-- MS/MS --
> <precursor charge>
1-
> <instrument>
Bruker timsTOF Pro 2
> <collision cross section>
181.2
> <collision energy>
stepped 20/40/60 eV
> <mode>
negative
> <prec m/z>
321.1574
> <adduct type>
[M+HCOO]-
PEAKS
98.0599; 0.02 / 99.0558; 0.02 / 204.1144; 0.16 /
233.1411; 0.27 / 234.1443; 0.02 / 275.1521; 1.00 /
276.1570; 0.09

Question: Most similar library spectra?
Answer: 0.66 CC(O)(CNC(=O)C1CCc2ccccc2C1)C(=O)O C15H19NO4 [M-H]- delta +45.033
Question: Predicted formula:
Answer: C14H20N4O2
Question: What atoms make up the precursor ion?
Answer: C15H21N4O4-
Question: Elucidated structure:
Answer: CC(=O)N1CC(C(=O)NC2CCCc3nn(C)cc32)C1
Question: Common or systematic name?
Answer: 1-acetyl-N-(2-methyl-4,5,6,7-tetrahydro-2H-indazol-4-yl)azetidine-3-carboxamide
